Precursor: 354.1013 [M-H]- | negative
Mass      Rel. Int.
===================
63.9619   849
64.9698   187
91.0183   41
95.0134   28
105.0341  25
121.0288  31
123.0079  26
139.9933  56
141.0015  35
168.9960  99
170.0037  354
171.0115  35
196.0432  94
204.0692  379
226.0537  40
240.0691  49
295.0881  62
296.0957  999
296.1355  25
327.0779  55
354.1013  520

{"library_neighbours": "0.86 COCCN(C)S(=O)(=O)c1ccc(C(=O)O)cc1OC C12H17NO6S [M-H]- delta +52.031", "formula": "C16H21NO6S", "groups": "carboxylic acid, methoxy, sulfonamide, benzene ring", "smiles": "O=S(=O)(c1ccc(C(=O)O)cc1OC)N(CC1CCOC1)C1CC1", "instrument": "Orbitrap ID-X", "collision_energy": "NCE 20/30/60 merged"}
